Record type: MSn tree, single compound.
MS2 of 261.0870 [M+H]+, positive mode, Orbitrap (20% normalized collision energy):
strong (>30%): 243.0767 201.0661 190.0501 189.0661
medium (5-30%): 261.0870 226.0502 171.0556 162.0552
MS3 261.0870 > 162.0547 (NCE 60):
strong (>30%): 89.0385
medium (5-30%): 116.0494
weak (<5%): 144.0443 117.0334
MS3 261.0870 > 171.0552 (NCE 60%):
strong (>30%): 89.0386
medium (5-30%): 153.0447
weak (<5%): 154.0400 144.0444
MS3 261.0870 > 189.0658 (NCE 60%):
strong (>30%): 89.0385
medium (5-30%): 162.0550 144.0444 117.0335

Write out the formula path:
C13H13N2O4+ -(C3H6O3)-> C10H7N2O+
C13H13N2O4+ -(C3H4O2)-> C10H9N2O2+
1. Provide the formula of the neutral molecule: C13H12N2O4
2. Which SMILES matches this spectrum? C(CNC(=O)c1cc2ccccc2c(=O)[nH]1)C(=O)O
